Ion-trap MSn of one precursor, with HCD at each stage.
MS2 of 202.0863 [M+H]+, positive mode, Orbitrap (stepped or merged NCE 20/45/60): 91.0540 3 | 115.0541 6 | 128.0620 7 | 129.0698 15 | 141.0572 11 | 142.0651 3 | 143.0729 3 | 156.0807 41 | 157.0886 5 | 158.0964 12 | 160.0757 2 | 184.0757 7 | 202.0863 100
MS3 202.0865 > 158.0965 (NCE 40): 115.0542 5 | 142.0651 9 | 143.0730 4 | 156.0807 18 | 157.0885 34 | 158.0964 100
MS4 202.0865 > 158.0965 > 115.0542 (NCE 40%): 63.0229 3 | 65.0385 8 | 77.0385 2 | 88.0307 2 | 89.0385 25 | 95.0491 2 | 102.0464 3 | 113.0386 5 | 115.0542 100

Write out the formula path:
C12H12NO2+ -(CO2)-> C11H12N+ -(C2H5N)-> C9H7+
Which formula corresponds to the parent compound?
C12H11NO2
Inferred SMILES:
Cc1ccc2cc(C(=O)O)c(C)nc2c1
What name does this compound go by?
2,7-Dimethylquinoline-3-carboxylic acid
